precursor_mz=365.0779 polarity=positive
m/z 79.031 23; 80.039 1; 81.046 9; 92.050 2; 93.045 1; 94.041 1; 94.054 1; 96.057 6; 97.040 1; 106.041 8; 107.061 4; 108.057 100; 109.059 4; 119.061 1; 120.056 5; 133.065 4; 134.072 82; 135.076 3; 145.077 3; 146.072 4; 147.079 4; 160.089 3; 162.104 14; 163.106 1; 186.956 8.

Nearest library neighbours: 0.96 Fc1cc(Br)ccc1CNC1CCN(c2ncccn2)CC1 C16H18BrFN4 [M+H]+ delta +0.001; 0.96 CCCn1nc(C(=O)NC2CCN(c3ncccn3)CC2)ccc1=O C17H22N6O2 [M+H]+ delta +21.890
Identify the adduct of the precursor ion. [M+H]+
Based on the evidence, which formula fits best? C16H18BrFN4
What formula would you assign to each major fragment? 134.072 C7H8N3+; 108.057 C5H6N3+; 79.031 C4H3N2+
SMILES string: Fc1ccc(Br)cc1CNC1CCN(c2ncccn2)CC1
Instrument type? Bruker timsTOF Pro 2
Collision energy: 60 eV
CCS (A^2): 175.1
